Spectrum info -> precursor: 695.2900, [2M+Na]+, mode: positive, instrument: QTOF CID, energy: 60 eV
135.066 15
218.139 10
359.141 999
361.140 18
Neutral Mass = 336.1508
Formula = C17H24N2O3S
